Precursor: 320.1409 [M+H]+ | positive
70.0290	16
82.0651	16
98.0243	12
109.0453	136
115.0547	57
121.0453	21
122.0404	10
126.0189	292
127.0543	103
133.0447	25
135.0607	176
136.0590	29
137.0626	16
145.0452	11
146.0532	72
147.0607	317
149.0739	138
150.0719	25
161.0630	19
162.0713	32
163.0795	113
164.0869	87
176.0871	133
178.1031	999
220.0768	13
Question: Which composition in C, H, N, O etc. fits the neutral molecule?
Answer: C16H18FN3O3
Question: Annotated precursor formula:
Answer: C16H19FN3O3+
Question: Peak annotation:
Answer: 178.1031 C11H13FN+, 176.0871 C11H11FN+, 163.0795 C10H10FN+, 147.0607 C10H8F+, 135.0607 C9H8F+, 127.0543 C10H7+, 126.0189 C5H4NO3+, 109.0453 C7H6F+
Question: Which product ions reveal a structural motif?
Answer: 109.0453 = fluorobenzyl
Question: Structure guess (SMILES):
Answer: COc1cc(C(=O)NC2CCN(C)C2c2ccc(F)cc2)on1
Question: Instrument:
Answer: Bruker timsTOF Pro 2
Question: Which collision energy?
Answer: 40 eV
Question: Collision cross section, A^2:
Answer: 178.9
